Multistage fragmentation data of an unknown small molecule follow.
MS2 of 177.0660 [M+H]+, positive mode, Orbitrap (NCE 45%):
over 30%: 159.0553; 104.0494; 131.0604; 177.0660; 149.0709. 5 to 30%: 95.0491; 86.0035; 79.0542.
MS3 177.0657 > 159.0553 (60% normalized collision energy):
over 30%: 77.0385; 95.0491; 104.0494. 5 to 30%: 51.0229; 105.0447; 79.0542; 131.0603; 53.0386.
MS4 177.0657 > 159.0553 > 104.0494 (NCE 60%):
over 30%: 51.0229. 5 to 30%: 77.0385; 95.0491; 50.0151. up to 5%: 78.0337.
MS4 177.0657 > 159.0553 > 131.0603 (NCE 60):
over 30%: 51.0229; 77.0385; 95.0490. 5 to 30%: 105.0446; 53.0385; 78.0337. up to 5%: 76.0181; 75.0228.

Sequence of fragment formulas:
C9H9N2O2+ -(H2O)-> C9H7N2O+ -(C2HNO)-> C7H6N+
C9H9N2O2+ -(H2O)-> C9H7N2O+ -(CO)-> C8H7N2+
FORMULA: C9H8N2O2
SMILES: Cc1ccn2cnc(C(=O)O)c2c1
NAME: 7-methylimidazo[1,5-a]pyridine-1-carboxylic acid
